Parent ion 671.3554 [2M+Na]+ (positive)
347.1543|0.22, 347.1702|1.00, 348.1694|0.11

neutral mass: 324.1838
formula: C20H24N2O2
instrument: Bruker timsTOF Pro 2
collision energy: 20 eV
ccs: 286.7
